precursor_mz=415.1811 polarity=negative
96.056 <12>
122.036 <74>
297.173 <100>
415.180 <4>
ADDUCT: [M-H]-
FORMULA: C21H28N4O3S
FRAGMENTS: 297.173 C17H21N4O-, 122.036 C5H4N3O-, 96.056 C4H6N3-
SMILES: Cc1cc(C)cc(C2CCN(C(=O)Nc3cc(C)nn3C3CCS(=O)(=O)C3)C2)c1
INSTRUMENT: Bruker timsTOF Pro 2
COLLISION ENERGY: 20/40/60 eV combined
CCS: 223.9
